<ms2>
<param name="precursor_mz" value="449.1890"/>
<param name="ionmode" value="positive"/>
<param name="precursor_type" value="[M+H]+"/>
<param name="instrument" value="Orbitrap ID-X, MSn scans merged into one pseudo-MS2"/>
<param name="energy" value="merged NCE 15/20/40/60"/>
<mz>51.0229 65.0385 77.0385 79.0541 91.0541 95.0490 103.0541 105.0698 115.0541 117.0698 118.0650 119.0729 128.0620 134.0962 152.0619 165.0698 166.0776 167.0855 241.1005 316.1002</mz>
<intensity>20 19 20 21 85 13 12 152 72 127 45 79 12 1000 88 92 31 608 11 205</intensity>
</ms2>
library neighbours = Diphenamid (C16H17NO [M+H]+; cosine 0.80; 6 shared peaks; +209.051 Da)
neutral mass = 448.1821
candidate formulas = C26H28N2O3S (-0.8 ppm), C20H27F3N2O6 (-0.9 ppm), C14H28F3N6O5P (+1.4 ppm), C26H25FN2O4 (+4.2 ppm); 103 CHNOPSFCl formulas within 5 ppm
formula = C26H28N2O3S
smiles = O=C(CC(c1ccccc1)c1ccccc1)NCCS(=O)(=O)N1CCc2ccccc2C1
